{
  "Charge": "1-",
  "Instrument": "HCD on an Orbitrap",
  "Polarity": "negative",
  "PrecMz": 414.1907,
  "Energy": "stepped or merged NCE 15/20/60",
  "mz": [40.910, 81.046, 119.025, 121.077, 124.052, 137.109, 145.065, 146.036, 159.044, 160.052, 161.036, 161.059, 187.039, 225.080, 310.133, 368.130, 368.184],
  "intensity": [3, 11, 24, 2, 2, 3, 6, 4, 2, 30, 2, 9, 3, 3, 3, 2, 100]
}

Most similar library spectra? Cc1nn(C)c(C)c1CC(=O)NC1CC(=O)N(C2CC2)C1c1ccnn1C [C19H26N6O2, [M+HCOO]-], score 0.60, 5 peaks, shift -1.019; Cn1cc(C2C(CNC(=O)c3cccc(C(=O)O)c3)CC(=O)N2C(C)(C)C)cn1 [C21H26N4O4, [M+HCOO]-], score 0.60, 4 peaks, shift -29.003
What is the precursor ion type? [M+HCOO]-
Formula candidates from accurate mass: C20H26F3NO2 (+2.5 ppm), C18H23N7O2 (+3.2 ppm), C22H27NO4 (-4.1 ppm); 25 CHNOPSFCl formulas within 5 ppm
State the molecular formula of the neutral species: C18H23N7O2
For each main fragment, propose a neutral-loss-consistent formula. 368.184 C18H22N7O2-, 160.052 C8H6N3O-, 81.046 C4H5N2-
Structural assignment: COc1ccc(NC(=O)c2cnn(C(C)(C)C)c2C)cc1-n1nnnc1C
